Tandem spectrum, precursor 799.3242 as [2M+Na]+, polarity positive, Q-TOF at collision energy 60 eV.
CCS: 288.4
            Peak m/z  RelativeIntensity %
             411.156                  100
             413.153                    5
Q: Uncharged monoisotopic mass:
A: 388.1666
Q: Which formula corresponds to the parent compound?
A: C20H25ClN4O2
Q: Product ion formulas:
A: 411.156 C20H25ClN4NaO2+
